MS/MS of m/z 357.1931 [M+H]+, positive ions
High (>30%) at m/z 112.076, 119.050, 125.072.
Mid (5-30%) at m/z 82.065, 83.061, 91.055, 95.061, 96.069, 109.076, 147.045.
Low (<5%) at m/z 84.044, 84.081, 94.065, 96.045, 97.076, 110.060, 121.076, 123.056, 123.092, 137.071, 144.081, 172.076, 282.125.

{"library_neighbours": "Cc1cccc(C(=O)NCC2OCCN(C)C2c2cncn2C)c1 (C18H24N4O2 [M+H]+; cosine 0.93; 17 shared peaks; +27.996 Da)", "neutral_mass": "356.1848", "formula": "C19H24N4O3", "fragments": "147.045 C9H7O2+; 125.072 C6H9N2O+; 119.050 C8H7O+; 112.076 C6H10NO+; 91.055 C7H7+", "diagnostic_ions": "91.055 = benzyl/tropylium", "smiles": "CN1CCOC(CNC(=O)c2ccc3c(c2)COC3)C1c1cncn1C", "instrument": "Bruker timsTOF Pro 2", "collision_energy": "60 eV", "ccs": "189.0"}
